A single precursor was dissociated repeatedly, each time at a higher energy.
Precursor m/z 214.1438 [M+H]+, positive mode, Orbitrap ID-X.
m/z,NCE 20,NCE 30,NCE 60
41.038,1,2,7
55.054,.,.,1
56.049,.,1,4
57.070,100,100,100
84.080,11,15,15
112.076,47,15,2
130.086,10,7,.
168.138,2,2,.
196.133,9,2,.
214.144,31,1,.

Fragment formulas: 130.086 C6H12NO2+, 112.076 C6H10NO+, 84.080 C5H10N+, 57.070 C4H9+. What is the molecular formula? C11H19NO3. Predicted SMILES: CC(C)(C)C(=O)N1CCCC(C(=O)O)C1.
